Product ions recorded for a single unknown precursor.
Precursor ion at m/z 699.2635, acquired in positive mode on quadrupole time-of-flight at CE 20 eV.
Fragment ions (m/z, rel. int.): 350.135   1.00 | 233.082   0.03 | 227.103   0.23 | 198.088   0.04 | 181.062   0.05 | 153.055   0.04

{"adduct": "[2M+H]+", "neutral_mass": "349.1274", "precursor_ion": "C32H39N6O12+", "fragments": "350.135 C16H20N3O6+, 227.103 C10H15N2O4+, 198.088 C8H12N3O3+, 181.062 C8H9N2O3+, 153.055 C8H9O3+", "formula": "C16H19N3O6", "rdbe": "9", "groups": "ester, amide, methoxy, urea, furan", "smiles": "COC(=O)c1cc(CNC(=O)CNC(=O)NCc2ccco2)oc1C"}
